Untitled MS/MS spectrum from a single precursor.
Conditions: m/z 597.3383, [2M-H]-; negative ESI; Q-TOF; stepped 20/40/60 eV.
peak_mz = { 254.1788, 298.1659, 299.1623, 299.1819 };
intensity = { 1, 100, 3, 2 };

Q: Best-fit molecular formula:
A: C15H25NO5
Q: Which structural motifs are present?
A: carboxylic acid; amide; morpholine
Q: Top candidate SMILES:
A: O(C1CCCCCC1)C(C)C(=O)N1CCOC(C(=O)O)C1
